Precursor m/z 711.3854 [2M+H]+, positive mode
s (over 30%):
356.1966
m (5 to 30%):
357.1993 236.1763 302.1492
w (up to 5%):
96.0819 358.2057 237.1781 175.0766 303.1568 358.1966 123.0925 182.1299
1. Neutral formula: C20H25N3O3
2. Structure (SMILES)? O=C(NC1CC(Cn2ccnc2)CC1O)c1ccccc1OCC1CC1
3. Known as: rac-2-(cyclopropylmethoxy)-N-[(1R,2R)-2-hydroxy-4-[(1H-imidazol-1-yl)methyl]cyclopentyl]benzamide
4. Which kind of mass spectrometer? Bruker timsTOF Pro 2
5. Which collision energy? 20/40/60 eV combined
6. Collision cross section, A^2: 258.4
